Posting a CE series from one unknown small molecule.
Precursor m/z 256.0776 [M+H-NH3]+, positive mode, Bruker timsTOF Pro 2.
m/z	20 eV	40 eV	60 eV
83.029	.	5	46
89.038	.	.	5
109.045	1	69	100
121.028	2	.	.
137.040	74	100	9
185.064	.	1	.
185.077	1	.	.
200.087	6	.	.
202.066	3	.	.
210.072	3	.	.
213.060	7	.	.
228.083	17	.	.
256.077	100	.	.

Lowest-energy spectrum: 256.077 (C15H11FNO2+) on top. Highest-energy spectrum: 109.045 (C7H6F+) on top.
Fragments: 228.083 C14H11FNO+; 137.040 C8H6FO+; 109.045 C7H6F+
Formula: C15H13FN2O2
Smiles: Cc1c(F)cccc1C(=O)Nc1cccc(C(N)=O)c1
Name: N-(3-carbamoylphenyl)-3-fluoro-2-methylbenzamide
